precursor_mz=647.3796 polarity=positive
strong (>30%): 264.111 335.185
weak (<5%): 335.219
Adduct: [2M+Na]+
Formula: C18H24N4O
Fragments: 335.185 C18H24N4NaO+; 264.111 C14H15N3NaO+
Name: N-{[1-(3-phenylpropyl)-1H-imidazol-2-yl]methyl}pyrrolidine-1-carboxamide
Smiles: O=C(NCc1nccn1CCCc1ccccc1)N1CCCC1
Instrument: Bruker timsTOF Pro 2
Collision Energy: 60 eV
Ccs: 265.6
